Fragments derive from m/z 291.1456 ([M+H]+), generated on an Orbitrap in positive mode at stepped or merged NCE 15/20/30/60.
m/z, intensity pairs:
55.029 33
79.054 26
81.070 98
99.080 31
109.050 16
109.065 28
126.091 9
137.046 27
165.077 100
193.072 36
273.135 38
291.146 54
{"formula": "C14H18N4O3", "rdbe": "8", "smiles": "CCOc1cnc(-c2noc(C3(O)CCCCC3)n2)cn1"}
